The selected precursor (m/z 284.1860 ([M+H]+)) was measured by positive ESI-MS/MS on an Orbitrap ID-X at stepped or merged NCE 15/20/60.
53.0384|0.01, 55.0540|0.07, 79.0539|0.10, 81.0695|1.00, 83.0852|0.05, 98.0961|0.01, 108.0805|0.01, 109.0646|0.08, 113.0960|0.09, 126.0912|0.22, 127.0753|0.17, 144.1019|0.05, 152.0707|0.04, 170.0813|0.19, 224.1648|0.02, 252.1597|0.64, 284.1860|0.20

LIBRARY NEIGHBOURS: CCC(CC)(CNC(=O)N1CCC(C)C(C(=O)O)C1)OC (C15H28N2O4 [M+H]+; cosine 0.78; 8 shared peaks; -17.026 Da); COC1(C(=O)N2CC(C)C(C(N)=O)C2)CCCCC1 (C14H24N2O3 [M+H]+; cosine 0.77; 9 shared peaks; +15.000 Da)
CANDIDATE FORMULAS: C15H25NO4 (+1.3 ppm), C13H27F2NOS (+2.1 ppm), C12H26FNO5 (-2.7 ppm), C10H26ClN5O2 (+4.3 ppm); 7 CHNOPSFCl formulas within 5 ppm
FORMULA: C15H25NO4
FRAGMENTS: 252.1597 C14H22NO3+; 170.0813 C8H12NO3+; 127.0753 C7H11O2+; 126.0912 C7H12NO+; 81.0695 C6H9+
SMILES: C1CC(NC(=O)C2(OC)CCCCC2)CCC1C(=O)O
